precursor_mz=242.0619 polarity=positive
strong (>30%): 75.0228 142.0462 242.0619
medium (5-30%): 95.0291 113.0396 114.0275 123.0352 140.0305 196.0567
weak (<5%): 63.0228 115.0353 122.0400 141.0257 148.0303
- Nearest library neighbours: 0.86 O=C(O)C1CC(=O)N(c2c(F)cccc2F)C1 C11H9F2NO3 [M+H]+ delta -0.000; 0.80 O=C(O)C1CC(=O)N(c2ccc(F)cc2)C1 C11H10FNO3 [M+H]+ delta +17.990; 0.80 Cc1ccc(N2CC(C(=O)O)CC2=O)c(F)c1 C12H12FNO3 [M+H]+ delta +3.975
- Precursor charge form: [M+H]+
- Molecular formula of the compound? C11H9F2NO3
- So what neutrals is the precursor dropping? CH2O2 (formic acid (or H2O + CO)) to 196.0567
- Output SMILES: Fc1ccc(N2CC(C(=O)O)CC2=O)c(F)c1
- Which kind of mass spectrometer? Orbitrap ID-X, MSn scans merged into one pseudo-MS2
- Collision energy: NCE 20/30/40/60 merged
